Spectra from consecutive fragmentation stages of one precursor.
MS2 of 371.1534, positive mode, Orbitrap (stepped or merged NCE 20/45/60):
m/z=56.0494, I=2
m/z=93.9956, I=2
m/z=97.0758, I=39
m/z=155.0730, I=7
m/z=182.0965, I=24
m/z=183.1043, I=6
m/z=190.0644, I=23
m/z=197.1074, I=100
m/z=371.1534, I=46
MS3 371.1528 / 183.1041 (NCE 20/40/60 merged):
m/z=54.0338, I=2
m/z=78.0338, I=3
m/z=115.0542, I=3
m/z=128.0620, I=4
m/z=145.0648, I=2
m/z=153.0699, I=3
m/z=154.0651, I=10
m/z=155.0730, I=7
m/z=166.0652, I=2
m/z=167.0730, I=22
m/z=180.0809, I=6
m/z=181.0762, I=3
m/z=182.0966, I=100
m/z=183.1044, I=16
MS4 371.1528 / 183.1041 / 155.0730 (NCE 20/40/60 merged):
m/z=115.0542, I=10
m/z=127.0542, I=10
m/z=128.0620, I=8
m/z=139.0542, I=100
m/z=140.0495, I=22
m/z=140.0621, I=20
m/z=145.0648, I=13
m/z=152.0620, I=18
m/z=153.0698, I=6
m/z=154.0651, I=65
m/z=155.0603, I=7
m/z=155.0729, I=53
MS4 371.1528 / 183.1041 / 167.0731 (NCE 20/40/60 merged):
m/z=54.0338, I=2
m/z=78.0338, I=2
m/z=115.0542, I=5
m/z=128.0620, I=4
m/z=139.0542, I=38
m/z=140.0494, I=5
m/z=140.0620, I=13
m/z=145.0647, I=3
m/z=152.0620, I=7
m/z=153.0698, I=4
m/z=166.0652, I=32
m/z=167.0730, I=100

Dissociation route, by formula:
C19H23N4O2S+, minus C6H10N3O2S gives C13H13N+, minus C2H4 gives C11H9N+
C19H23N4O2S+, minus C6H10N3O2S gives C13H13N+, minus CH4 gives C12H9N+
{"adduct": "[M+H]+", "formula": "C19H22N4O2S", "smiles": "Cc1cnn(C)c1S(=O)(=O)N(C)C(C)c1cccc(-c2ccncc2)c1"}
